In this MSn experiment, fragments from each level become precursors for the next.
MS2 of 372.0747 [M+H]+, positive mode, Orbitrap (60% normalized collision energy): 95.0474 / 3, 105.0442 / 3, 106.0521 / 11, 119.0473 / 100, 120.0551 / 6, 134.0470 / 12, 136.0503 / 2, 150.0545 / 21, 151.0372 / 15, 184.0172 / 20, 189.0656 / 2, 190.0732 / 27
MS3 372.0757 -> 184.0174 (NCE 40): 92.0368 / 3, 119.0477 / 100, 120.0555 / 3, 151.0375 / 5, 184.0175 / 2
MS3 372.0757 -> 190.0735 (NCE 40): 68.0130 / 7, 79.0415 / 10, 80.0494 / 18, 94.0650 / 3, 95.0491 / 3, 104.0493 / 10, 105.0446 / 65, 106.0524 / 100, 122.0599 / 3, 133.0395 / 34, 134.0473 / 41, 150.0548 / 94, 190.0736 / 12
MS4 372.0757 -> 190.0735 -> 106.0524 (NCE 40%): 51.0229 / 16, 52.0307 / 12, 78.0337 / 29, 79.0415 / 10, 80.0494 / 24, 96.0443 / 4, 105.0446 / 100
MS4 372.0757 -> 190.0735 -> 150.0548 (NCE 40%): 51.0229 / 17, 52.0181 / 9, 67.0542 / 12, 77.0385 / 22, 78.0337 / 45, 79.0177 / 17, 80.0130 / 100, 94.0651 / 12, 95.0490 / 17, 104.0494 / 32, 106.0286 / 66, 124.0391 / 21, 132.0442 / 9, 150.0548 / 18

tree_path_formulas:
C16H14N5O4S+ -(C10H8N2O2)-> C6H6N3O2S+
C16H14N5O4S+ -(C6H4N3O2S)-> C10H10N2O2+ -(C2H2N)-> C8H8NO2+
- Give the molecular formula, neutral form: C16H13N5O4S
- Chemical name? N-(CYANOMETHYL)-N-(2,3-DIHYDRO-1,4-BENZODIOXIN-6-YL)-[1,2,4]TRIAZOLO[4,3-A]PYRIDINE-6-SULFONAMIDE
- What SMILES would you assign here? N#CCN(c1ccc2c(c1)OCCO2)S(=O)(=O)c1ccc2nncn2c1
